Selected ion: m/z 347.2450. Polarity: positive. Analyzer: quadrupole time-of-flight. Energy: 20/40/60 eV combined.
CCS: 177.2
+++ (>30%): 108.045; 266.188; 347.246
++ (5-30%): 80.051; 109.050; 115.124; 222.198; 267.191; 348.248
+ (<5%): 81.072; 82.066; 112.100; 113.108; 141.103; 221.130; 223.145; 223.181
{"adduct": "[M+H]+", "formula": "C19H30N4O2", "smiles": "CCN1CCN(C(=O)CC2CCN(C(=O)c3cccn3C)CC2)CC1"}
